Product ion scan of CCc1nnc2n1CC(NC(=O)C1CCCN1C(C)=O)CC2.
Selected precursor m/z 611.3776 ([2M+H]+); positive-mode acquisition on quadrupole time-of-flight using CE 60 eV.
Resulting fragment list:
70.066	10	C4H8N+
112.077	45	C6H10NO+
140.073	3
150.103	4	C8H12N3+
193.109	2	C9H13N4O+
264.182	7	C13H22N5O+
306.193	100	C15H24N5O2+
